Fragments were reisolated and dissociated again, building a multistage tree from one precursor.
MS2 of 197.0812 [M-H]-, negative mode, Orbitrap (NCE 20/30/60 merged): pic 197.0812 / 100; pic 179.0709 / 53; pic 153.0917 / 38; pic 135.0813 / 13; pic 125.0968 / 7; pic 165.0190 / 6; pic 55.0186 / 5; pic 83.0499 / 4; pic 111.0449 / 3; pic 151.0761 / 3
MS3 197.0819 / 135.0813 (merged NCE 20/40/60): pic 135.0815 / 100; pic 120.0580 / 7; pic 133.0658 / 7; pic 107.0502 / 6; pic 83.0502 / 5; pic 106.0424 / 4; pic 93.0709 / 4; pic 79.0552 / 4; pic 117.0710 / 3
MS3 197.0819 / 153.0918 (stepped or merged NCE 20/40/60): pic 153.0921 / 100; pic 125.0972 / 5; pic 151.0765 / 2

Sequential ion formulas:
C10H13O4-, minus CH2O3 gives C9H11O-
C10H13O4-, minus CO2 gives C9H13O2-
{"formula": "C10H14O4", "smiles": "CC1=C(CCCCC(=O)O)COC1=O"}
